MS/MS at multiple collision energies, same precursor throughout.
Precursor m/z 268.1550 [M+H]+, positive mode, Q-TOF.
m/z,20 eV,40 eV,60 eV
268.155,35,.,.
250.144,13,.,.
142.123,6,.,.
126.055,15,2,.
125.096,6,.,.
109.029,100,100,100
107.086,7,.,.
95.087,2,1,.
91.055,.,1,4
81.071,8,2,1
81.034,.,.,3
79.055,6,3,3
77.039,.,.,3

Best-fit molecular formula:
C14H21NO4
Structure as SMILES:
Cc1occc1C(=O)NC(CCO)C1CCOCC1
